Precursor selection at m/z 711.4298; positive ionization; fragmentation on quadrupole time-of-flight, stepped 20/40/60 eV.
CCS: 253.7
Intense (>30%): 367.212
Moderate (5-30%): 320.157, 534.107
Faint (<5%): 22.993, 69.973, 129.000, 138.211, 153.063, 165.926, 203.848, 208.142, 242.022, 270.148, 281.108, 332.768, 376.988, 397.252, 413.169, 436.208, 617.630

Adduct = [2M+Na]+
Formula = C19H28N4O2
Groups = alcohol, tertiary amine, benzene ring, piperidine
Name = 1-[2-(3-ethylphenoxy)ethyl]-3-[(4-methyl-4H-1,2,4-triazol-3-yl)methyl]piperidin-3-ol
Smiles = CCc1cccc(OCCN2CCCC(O)(Cc3nncn3C)C2)c1
